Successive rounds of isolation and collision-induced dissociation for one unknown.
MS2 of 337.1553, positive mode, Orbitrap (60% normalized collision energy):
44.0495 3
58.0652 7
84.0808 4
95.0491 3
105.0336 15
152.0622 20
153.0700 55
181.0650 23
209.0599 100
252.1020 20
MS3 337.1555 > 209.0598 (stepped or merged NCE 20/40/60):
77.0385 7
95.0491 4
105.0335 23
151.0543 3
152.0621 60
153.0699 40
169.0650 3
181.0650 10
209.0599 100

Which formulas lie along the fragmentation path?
C20H21N2O3+ -(C6H12N2O)-> C14H9O2+
What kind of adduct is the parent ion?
[M+H]+
Give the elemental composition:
C20H20N2O3
Structure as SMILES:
CC1(C)C(=O)NCCN1C(=O)c1ccc(C(=O)c2ccccc2)cc1
